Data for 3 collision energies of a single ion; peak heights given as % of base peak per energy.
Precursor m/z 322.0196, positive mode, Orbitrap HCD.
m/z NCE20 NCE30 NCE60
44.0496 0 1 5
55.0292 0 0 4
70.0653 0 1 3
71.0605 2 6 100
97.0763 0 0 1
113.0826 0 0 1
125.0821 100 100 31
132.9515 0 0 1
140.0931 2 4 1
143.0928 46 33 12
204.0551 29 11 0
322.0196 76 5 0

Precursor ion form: [M+H]+. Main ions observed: 204.0551 C5H10N5O2S+, 125.0821 C5H9N4+. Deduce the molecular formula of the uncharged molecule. C9H12ClN5O2S2. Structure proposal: CN(C)c1n[nH]c(CNS(=O)(=O)c2sccc2Cl)n1.
